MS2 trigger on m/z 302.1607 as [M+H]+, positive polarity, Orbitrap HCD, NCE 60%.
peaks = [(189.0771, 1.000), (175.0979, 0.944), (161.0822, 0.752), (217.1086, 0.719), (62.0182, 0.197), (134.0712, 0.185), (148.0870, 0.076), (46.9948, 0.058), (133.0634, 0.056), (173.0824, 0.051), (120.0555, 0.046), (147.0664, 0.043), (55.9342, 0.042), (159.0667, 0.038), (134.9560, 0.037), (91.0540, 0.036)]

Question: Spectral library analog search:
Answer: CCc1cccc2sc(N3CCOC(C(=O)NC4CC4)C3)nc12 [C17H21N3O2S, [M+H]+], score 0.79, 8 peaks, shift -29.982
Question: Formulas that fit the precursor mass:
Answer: C12H23ClF3N3 (+0.5 ppm), C15H19N5O2 (-1.5 ppm), C10H19F4N5O (+2.8 ppm), C10H22F3N5S (-4.6 ppm), C9H25Cl2N7 (-4.7 ppm); 11 CHNOPSFCl formulas within 5 ppm
Question: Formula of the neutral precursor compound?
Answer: C15H19N5O2
Question: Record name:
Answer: N-cyclopropyl-4-{3-methyl-3H-imidazo[4,5-b]pyridin-2-yl}morpholine-2-carboxamide
Question: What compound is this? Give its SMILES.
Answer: Cn1c(N2CCOC(C(=O)NC3CC3)C2)nc2cccnc21
